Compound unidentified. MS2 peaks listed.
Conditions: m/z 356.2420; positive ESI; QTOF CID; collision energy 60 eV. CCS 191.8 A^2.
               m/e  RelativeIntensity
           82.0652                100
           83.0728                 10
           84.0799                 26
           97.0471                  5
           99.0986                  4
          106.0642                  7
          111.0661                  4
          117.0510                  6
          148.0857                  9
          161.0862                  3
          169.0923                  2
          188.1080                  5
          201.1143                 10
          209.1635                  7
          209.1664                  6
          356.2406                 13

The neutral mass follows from [M+Na]+ as 356.2420 - 22.9892 = 333.2528 Da.
7 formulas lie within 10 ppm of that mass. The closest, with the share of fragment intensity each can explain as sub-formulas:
C18H31N5O -0.2 ppm, 89%
C15H32FN5O2 -3.7 ppm, 85%
C17H35NO5 +3.8 ppm, 24%
C16H36N3O2P -5.2 ppm, 85%
C18H36FNOS +7.8 ppm, 83%
Looks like C18H31N5O is the answer: fragments fit, -0.2 ppm, RDBE 6.
Working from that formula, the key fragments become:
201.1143 C11H13N4+, loss of C7H18NNaO
148.0857 C6H11N3Na+, loss of C12H20N2O
84.0799 C5H10N+, loss of C13H21N4NaO; tetrahydropyridinium (piperidine type)
83.0728 C5H9N+, loss of C13H22N4NaO
82.0652 C5H8N+, loss of C13H23N4NaO
Structural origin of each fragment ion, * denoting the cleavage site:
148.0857 *c1nncn1CC(C)C
Confirmed: CC(C)Cn1cnnc1C1CCCN1CC(=O)N1CCCCC1C (C18H31N5O).
